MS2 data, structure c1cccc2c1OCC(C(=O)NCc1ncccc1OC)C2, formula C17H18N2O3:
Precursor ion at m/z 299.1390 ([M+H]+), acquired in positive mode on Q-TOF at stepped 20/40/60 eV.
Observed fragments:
[65.0390,7];[77.0387,10];[79.0542,10];[92.0496,100];[103.0545,10];[105.0702,43];[122.0605,73];[133.0653,23];[139.0873,29];[281.1287,11];[299.1395,94]
Collision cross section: 165.3
